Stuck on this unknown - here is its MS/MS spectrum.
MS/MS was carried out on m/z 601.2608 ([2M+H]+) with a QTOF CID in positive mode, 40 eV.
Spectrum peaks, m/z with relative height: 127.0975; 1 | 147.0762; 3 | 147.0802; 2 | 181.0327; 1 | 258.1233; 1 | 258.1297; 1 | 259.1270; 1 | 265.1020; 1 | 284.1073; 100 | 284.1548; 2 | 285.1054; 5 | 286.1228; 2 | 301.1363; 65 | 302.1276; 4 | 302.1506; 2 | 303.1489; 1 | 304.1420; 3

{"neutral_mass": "300.1274", "formula": "C17H17FN2O2", "rdbe": "10", "smiles": "CCCc1ccc(C(=O)Nc2cc(C(N)=O)ccc2F)cc1", "name": "4-fluoro-3-(4-propylbenzamido)benzamide"}
